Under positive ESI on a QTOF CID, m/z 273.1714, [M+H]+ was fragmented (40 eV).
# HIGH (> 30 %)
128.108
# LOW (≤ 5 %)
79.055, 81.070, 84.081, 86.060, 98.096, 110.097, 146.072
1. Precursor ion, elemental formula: C15H21N4O+
2. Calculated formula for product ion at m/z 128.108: C7H14NO+
3. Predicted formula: C15H20N4O
4. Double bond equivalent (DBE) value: 8
5. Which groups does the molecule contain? alcohol, tertiary amine, benzene ring, piperidine
6. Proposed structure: OCC1CCCCN1Cc1nncn1-c1ccccc1
